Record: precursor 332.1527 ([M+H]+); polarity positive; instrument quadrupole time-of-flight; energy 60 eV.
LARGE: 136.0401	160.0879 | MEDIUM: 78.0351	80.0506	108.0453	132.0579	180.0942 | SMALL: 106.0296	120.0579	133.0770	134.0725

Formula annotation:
C16H18FN5O2
Can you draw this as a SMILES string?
Cn1cccc(C(=O)NCC2CC(F)CN2c2cccnn2)c1=O
